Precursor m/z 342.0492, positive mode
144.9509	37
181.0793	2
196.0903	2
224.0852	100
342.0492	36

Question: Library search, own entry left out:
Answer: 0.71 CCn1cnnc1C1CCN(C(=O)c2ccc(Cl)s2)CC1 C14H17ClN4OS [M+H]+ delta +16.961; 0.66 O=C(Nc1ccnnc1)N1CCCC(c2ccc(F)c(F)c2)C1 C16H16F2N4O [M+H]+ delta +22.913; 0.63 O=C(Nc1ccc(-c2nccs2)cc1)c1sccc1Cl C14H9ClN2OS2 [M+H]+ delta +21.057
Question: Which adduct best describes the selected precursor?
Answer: [M+H]+
Question: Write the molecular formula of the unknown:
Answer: C14H16ClN3OS2
Question: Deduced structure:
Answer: CCc1nnc(C2CCN(C(=O)c3ccc(Cl)s3)CC2)s1
Question: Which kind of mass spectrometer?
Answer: Orbitrap ID-X
Question: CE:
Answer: NCE 20
